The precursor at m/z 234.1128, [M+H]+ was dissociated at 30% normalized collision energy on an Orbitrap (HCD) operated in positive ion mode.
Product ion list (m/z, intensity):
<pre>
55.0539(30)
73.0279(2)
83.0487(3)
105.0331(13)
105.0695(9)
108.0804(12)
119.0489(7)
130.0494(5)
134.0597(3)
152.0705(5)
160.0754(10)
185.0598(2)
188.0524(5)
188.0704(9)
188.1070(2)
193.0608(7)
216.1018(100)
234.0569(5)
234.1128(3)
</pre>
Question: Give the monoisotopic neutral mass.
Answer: 233.1052
Question: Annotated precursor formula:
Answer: C13H16NO3+
Question: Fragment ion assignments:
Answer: 216.1018 C13H14NO2+, 188.0704 C11H10NO2+, 160.0754 C10H10NO+, 152.0705 C8H10NO2+, 119.0489 C8H7O+, 108.0804 C7H10N+, 105.0331 C7H5O+, 55.0539 C4H7+
Question: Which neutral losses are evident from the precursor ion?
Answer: H2O (water) to 216.1018; C3H6O2 (C3H6O2 (methyl acetate or propionic acid)) to 160.0754
Question: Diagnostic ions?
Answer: 105.0331 = benzoyl
Question: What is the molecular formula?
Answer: C13H15NO3
Question: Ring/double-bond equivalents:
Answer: 7
Question: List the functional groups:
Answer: carboxylic acid; amide; benzene ring
Question: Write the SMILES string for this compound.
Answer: Cc1ccc(C(=O)O)cc1NC(=O)C1CCC1
Question: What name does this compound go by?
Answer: 3-[(cyclobutylcarbonyl)amino]-4-methylbenzoic acid
